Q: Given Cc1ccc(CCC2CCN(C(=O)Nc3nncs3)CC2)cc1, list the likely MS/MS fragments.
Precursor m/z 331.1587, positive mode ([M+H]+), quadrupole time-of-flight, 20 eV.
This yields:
m/z 105.0701 : 126, 127.9919 : 37, 131.0860 : 171, 145.1018 : 94, 159.1168 : 28, 185.1333 : 215, 187.1487 : 183, 204.1753 : 196, 230.1548 : 999, 331.1592 : 287
